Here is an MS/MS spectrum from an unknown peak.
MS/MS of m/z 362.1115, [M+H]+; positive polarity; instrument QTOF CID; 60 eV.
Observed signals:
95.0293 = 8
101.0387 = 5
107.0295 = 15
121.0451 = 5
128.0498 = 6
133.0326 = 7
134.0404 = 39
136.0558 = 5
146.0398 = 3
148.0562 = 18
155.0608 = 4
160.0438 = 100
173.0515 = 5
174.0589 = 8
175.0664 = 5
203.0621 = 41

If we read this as [M+H]+, the neutral should be 362.1115 - 1.0073 = 361.1042 Da.
Filtering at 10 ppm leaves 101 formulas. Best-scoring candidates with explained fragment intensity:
C11H14F3N9S -0.8 ppm, 100%
C18H14F3N3O2 +1.1 ppm, 100%
C13H12FN9O3 -1.4 ppm, 100%
C21H16FN3S -1.9 ppm, 100%
C15H15F4N3O3 -2.0 ppm, 100%
Fragment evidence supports C18H14F3N3O2 and C11H14F3N9S equally; accepted formula C18H14F3N3O2 at +1.1 ppm with RDBE 12.
With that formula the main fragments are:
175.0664 C10H8FN2+, loss of C8H7F2NO2
174.0589 C10H7FN2+, loss of C8H8F2NO2
155.0608 C10H7N2+, loss of C8H8F3NO2
134.0404 C8H5FN+, loss of C10H10F2N2O2
133.0326 C8H4FN+, loss of C10H11F2N2O2
107.0295 C7H4F+, loss of C11H11F2N3O2
95.0293 C6H4F+, loss of C12H11F2N3O2
The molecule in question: N-[4-(difluoromethoxy)phenyl]-1-(4-fluorophenyl)-5-methyl-1H-pyrazole-3-carboxamide (C18H14F3N3O2), SMILES c1(OC(F)F)ccc(NC(=O)c2cc(C)n(-c3ccc(F)cc3)n2)cc1.
